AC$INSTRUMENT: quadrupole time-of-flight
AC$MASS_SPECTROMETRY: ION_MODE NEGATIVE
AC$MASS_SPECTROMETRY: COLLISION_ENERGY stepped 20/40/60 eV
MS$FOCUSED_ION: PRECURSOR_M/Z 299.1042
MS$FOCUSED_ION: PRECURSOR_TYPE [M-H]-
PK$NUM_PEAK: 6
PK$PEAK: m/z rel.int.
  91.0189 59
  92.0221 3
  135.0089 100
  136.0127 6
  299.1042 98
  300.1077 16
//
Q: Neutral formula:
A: C16H16N2O4
Q: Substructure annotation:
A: amide; phenol; benzene ring
Q: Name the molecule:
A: N-[3-(ethylcarbamoyl)phenyl]-2,6-dihydroxybenzamide
Q: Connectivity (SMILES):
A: C(C)NC(=O)c1cccc(NC(=O)c2c(O)cccc2O)c1
